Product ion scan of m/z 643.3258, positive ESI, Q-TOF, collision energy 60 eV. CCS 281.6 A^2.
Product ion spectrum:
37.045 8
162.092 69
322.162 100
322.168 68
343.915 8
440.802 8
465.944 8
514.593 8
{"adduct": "[2M+H]+", "formula": "C18H19N5O", "smiles": "CCN(C)c1ccc(C(=O)Nc2cccc(-n3cnnc3)c2)cc1", "name": "4-[ethyl(methyl)amino]-N-[3-(4H-1,2,4-triazol-4-yl)phenyl]benzamide"}
